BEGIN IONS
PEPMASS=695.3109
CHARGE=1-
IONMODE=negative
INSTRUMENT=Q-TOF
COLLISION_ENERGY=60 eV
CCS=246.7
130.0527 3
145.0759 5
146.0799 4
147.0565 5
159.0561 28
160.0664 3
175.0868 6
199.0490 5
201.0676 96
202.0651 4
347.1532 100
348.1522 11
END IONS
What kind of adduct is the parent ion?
[2M-H]-
Annotated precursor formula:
C40H39N8O4-
Note: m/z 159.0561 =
C9H7N2O-
So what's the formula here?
C20H20N4O2
How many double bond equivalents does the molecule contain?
13
Anyone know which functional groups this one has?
amide; nitrile; benzene ring; pyridine; indole
Proposed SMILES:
Cc1[nH]c(=O)c(C#N)c(C)c1CCC(=O)Nc1ccc2ccn(C)c2c1
Best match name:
3-(5-cyano-2,4-dimethyl-6-oxo-1,6-dihydropyridin-3-yl)-N-(1-methyl-1H-indol-6-yl)propanamide
